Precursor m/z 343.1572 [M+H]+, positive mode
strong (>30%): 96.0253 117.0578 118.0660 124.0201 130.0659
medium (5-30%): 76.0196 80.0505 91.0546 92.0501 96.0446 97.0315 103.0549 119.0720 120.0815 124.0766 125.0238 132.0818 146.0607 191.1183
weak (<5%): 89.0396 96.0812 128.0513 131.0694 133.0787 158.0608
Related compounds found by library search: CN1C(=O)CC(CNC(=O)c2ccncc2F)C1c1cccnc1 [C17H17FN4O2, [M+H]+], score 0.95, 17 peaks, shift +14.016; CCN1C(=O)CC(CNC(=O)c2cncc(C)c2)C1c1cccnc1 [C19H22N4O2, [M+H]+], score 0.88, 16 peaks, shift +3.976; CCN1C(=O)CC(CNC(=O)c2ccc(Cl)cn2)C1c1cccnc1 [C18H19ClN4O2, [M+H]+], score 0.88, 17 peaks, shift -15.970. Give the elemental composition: C18H19FN4O2. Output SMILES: c1ccc(C2C(CNC(=O)c3ccncc3F)CC(=O)N2CC)cn1. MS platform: Bruker timsTOF Pro 2. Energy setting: 60 eV. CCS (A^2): 205.5.
